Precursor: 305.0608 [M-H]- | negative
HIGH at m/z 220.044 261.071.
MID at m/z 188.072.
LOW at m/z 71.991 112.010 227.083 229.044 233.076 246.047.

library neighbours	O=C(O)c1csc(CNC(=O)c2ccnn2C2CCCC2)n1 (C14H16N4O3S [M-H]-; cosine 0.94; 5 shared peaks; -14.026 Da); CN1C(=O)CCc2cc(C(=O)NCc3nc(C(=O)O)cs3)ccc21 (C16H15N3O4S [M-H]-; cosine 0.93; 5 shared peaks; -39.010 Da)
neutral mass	306.0674
formula	C14H14N2O4S
fragments	261.071 C13H13N2O2S-; 246.047 C12H10N2O2S-
groups	carboxylic acid; amide; methoxy; benzene ring; thiazole
name	2-({[3-(methoxymethyl)phenyl]formamido}methyl)-1,3-thiazole-4-carboxylic acid
smiles	C(OC)c1cccc(C(=O)NCc2nc(C(=O)O)cs2)c1
instrument	Bruker timsTOF Pro 2
collision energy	20 eV
